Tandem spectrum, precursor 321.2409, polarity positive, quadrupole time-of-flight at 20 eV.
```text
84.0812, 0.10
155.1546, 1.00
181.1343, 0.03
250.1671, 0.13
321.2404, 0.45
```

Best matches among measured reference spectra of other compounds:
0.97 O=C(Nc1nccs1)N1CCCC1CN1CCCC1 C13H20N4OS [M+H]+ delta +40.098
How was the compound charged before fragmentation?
[M+H]+
So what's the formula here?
C16H28N6O
Canonical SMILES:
C(C)n1nc(C)c(CNC(=O)N2CCCC2CN2CCCC2)n1
